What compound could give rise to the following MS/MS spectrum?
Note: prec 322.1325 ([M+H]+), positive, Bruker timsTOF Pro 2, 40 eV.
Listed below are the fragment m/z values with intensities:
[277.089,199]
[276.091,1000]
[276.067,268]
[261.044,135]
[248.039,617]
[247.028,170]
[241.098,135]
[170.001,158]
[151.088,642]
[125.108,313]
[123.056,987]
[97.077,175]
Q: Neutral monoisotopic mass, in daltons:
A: 321.1244
Q: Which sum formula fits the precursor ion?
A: C16H21ClN3O2+
Q: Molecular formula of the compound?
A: C16H20ClN3O2
Q: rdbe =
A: 8
Q: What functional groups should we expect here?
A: amide, benzene ring, pyrazole, aryl chloride
Q: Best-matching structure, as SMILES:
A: CCOc1c(Cl)cccc1NC(=O)c1c(C)nn(CC)c1C
Q: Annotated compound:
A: N-(3-chloro-2-ethoxyphenyl)-1-ethyl-3,5-dimethyl-1H-pyrazole-4-carboxamide
